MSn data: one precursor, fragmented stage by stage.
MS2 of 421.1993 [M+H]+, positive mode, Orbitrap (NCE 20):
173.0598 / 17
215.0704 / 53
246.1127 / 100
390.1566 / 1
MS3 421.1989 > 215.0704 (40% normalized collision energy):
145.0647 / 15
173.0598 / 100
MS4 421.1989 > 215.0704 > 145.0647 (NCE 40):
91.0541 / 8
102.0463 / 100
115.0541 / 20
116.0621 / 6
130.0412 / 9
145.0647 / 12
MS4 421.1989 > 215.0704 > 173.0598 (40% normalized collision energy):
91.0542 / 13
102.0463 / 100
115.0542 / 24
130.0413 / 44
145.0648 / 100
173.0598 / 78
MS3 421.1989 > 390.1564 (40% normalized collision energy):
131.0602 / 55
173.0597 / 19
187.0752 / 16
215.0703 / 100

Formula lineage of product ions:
C22H25N6O3+ -(C9H14N6)-> C13H11O3+ -(C3H2O2)-> C10H9O+
C22H25N6O3+ -(C9H14N6)-> C13H11O3+ -(C2H2O)-> C11H9O2+
C22H25N6O3+ -(CH5N)-> C21H20N5O3+
Formula	C22H24N6O3
Smiles	COc1ccc(C2C(C(=O)NCc3nnnn3-c3ccccc3)CCC(=O)N2C)cc1
